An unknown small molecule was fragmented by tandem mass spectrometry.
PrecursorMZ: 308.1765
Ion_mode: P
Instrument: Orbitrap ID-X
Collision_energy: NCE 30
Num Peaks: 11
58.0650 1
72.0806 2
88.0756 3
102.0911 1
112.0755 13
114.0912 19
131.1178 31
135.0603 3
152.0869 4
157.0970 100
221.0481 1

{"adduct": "[M+H]+", "neutral_mass": "307.1696", "precursor_ion": "C16H23FN3O2+", "fragments": "157.0970 C7H13N2O2+, 131.1178 C6H15N2O+, 114.0912 C6H12NO+", "formula": "C16H22FN3O2", "rdbe": "7", "groups": "tertiary amine, urea, benzene ring, morpholine, aryl fluoride", "smiles": "CN1CCOC(CNC(=O)NC2CC2c2cccc(F)c2)C1"}
